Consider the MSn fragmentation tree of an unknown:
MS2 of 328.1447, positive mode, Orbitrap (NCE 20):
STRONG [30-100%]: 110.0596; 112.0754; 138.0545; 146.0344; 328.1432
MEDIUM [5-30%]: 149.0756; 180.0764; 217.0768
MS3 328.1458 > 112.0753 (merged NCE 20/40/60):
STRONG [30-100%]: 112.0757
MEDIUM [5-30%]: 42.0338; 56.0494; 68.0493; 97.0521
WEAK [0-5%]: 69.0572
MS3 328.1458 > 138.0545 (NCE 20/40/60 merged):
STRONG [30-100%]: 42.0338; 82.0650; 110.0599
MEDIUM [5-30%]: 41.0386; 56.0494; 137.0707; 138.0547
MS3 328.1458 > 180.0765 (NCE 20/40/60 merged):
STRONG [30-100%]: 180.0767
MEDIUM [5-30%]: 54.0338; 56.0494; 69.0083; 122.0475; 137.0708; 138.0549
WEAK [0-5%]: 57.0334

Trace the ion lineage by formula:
C18H19FN3O2+ -(C12H9FN2O)-> C6H10NO+
C18H19FN3O2+ -(C10H9F)-> C8H10N3O2+
Adduct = [M+H]+
Formula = C18H18FN3O2
Smiles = c1cc(C)c(C2(c3noc(-c4oc(CC)nc4C)n3)CC2)cc1F
